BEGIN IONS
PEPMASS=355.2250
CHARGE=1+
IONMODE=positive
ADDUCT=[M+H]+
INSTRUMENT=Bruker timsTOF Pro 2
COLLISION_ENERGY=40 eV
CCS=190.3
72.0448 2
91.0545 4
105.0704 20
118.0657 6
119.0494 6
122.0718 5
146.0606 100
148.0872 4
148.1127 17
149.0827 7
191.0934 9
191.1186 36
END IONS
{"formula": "C19H26N6O", "smiles": "CN(C)Cc1ccccc1CNC(=O)N1CCN(c2ncccn2)CC1"}
